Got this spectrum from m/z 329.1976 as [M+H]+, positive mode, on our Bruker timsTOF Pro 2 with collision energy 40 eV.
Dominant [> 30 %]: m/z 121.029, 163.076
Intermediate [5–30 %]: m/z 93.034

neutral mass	328.1899
precursor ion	C18H25N4O2+
fragments	163.076 C10H11O2+, 121.029 C7H5O2+, 93.034 C6H5O+
formula	C18H24N4O2
rdbe	9
groups	amide, benzene ring, piperidine
smiles	c1cc(C(=O)N2CCCC(c3nncn3C)C2)ccc1OCCC
name	3-(4-methyl-4H-1,2,4-triazol-3-yl)-1-(4-propoxybenzoyl)piperidine
